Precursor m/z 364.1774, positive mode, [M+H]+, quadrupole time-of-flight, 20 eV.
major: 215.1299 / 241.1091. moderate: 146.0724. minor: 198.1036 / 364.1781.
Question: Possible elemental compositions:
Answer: C20H21N5O2 (+1.6 ppm), C16H29NO6S (-4.0 ppm), C14H25F4NO5 (+8.9 ppm); 56 CHNOPSFCl formulas within 10 ppm
Question: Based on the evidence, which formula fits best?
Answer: C20H21N5O2
Question: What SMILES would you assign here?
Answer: c1ccccc1-c1n[nH]c(C2CCCN2C(=O)Nc2ccc(OC)cc2)n1
